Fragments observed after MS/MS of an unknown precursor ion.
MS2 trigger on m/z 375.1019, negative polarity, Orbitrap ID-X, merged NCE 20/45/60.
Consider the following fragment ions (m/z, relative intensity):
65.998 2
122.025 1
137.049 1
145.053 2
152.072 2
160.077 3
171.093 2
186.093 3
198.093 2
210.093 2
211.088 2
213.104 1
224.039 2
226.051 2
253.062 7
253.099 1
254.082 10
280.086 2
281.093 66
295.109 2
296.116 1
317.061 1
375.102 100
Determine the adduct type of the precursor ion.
[M-H]-
Molecular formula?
C18H20N2O5S
Predicted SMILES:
COc1cc(NS(=O)(=O)c2ccc3c(c2)CCCC(=O)N3)cc(OC)c1
